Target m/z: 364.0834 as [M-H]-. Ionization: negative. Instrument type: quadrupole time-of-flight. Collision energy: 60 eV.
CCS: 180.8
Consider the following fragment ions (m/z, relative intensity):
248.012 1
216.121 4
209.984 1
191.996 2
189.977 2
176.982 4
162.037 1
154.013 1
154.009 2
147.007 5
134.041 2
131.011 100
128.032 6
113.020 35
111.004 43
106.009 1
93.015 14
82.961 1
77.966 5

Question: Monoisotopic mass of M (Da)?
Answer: 365.0909
Question: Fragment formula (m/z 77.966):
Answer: NO2S-
Question: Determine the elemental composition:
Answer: C15H18F3NO4S
Question: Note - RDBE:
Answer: 6
Question: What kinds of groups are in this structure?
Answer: carboxylic acid, sulfonamide, benzene ring, piperidine, aryl fluoride
Question: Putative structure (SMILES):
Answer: CC(CC(=O)O)C1CCCN(S(=O)(=O)c2ccc(F)c(F)c2F)C1
